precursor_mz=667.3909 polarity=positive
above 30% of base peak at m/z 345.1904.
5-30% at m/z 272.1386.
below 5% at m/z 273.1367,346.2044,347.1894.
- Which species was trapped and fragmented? [2M+Na]+
- Formula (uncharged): C16H26N4O3
- Precursor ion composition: C32H52N8NaO6+
- Major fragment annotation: 345.1904 C16H26N4NaO3+, 272.1386 C15H18N3O2+
- Tentative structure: CNC(=O)CC1(O)CCCN(C(=O)Cc2c(C)nn(C)c2C)C1
- Common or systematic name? 2-{3-hydroxy-1-[2-(1,3,5-trimethyl-1H-pyrazol-4-yl)acetyl]piperidin-3-yl}-N-methylacetamide
- Which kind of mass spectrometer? Bruker timsTOF Pro 2
- Energy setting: 60 eV
- Collision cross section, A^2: 237.9
